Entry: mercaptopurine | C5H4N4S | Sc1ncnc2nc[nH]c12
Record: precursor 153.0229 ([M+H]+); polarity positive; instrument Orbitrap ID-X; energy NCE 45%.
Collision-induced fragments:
W [≤ 5 %]: 48.0028, 61.0106, 71.9901, 94.0399
M [5–30 %]: 67.0289, 92.0242, 99.0011, 126.0120, 153.0230
S [> 30 %]: 119.0352
